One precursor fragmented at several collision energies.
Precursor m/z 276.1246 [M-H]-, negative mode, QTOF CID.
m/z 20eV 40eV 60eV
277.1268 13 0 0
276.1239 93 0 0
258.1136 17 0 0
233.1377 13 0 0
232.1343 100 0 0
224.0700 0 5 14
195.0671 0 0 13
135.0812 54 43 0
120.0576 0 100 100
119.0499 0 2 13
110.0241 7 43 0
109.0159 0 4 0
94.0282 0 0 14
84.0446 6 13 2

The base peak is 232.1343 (C14H18NO2-) when the collision energy is low and 120.0576 (C8H8O-) when it is high.
Question: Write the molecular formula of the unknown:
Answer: C15H19NO4
Question: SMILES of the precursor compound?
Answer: c1cc(C)c(OC)cc1CCNC(=O)C1CC1C(=O)O
